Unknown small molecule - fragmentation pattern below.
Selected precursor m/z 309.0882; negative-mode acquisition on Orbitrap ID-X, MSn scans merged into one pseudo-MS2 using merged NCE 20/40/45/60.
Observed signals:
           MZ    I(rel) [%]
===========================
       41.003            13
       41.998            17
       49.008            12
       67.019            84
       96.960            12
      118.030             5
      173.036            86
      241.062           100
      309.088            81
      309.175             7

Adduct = [M-H]-
Neutral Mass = 310.0954
Fragments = 241.062 C13H9N2O3-; 173.036 C9H5N2O2-; 67.019 C4H3O-; 49.008 C4H-; 41.998 CNO-
Diagnostic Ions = 41.998 = cyanate
Formula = C17H14N2O4
Groups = amide, benzene ring, furan
Name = N-[5-(2-furoylamino)-2-methylphenyl]-2-furamide
Smiles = Cc1ccc(NC(=O)c2ccco2)cc1NC(=O)c1ccco1
